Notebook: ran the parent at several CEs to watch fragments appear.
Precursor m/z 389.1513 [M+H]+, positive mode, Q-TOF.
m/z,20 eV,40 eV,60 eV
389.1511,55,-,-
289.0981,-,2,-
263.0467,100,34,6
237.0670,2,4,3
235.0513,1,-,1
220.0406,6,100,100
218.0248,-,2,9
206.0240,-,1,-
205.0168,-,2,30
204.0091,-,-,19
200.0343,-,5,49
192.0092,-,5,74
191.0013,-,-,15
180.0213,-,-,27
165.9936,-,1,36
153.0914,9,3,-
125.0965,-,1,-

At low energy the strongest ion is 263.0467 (C10H10F3N2OS+), but at high energy 220.0406 (C9H9F3NS+) outgrows it.
Fragments: 263.0467 C10H10F3N2OS+, 220.0406 C9H9F3NS+, 205.0168 C8H6F3NS+, 204.0091 C8H5F3NS+, 200.0343 C9H8F2NS+, 192.0092 C7H5F3NS+, 191.0013 C7H4F3NS+, 165.9936 C5H3F3NS+
Formula: C18H23F3N2O2S
Smiles: C=C(C)C1OCCCC1C(=O)N1CCC(c2nc(C(F)(F)F)cs2)CC1
